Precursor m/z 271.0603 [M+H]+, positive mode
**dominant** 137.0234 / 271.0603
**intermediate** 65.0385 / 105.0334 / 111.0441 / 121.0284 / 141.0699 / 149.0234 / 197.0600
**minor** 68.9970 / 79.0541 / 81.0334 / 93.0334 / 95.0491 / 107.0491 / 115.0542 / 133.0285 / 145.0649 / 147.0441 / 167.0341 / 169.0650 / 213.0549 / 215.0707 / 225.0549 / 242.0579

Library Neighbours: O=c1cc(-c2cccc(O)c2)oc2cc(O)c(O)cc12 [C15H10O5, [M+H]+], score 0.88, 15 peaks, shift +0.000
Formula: C15H10O5
Precursor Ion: C15H11O5+
Smiles: O=c1c(O)c(-c2ccc(O)cc2)oc2cc(O)ccc12
Name: 3,7,4'-Trihydroxyflavone
Reported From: Pterocarpus marsupium, Dorycnium pentaphyllum, Baptisia simplicifolia and 2 more
Instrument: Orbitrap ID-X
Collision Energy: merged NCE 20/60
